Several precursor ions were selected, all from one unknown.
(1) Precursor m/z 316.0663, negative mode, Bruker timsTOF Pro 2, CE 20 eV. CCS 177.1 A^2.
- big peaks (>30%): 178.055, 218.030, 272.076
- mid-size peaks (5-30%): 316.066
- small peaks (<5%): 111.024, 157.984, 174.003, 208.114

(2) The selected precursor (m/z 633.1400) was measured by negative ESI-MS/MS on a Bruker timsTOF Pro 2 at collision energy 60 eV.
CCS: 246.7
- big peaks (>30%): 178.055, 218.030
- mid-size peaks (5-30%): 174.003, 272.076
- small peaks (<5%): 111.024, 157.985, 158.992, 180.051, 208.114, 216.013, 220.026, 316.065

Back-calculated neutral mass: 317.0736 from 316.0663 as [M-H]-; 317.0736 from 633.1400 as [2M-H]-.
formula	C13H16FNO5S
fragments	from the [2M-H]- precursor, 272.076 C12H15FNO3S-, 218.030 C8H9FNO3S-, 178.055 C6H12NO3S-, 174.003 C6H5FNO2S-
smiles	O=C(O)c1cc(F)cc(S(=O)(=O)NCCOC2CCC2)c1
name	3-[(2-cyclobutoxyethyl)sulfamoyl]-5-fluorobenzoic acid
